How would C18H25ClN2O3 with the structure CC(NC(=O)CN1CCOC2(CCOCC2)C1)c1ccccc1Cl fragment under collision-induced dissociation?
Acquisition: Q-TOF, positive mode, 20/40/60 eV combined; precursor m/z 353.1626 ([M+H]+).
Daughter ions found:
# intense [30-100%]
170.118 [C9H16NO2+] / 353.164 [C18H26ClN2O3+]
# moderate [5-30%]
97.066 [C6H9O+] / 101.072 [C4H9N2O+] / 103.055 [C8H7+] / 139.032 [C8H8Cl+] / 239.095 [C12H16ClN2O+]
# faint [0-5%]
77.039 [C6H5+] / 125.084 [C7H11NO+] / 215.140 [C10H19N2O3+] / 257.106 [C12H18ClN2O2+]
